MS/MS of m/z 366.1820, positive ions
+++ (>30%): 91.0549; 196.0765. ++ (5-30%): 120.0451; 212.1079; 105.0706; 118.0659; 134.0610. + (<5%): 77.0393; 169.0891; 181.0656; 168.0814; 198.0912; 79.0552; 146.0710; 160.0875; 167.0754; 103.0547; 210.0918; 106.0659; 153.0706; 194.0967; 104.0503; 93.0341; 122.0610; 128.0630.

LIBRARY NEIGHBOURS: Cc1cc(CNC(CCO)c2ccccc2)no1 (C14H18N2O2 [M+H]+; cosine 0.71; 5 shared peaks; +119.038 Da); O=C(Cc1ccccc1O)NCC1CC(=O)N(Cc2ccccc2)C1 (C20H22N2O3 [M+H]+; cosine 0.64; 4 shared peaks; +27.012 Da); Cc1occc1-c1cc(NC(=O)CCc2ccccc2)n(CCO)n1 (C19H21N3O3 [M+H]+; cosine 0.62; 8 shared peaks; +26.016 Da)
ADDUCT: [M+H]+
FORMULA: C21H23N3O3
FRAGMENTS: 212.1079 C14H14NO+, 196.0765 C13H10NO+, 134.0610 C8H8NO+, 120.0451 C7H6NO+, 118.0659 C8H8N+, 105.0706 C8H9+, 91.0549 C7H7+, 77.0393 C6H5+
GROUPS: aniline nitrogen; benzene ring
SMILES: CN(Cc1noc(C2CCOCC2)n1)c1ccccc1Oc1ccccc1
INSTRUMENT: Bruker timsTOF Pro 2
COLLISION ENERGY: 60 eV
CCS: 190.2
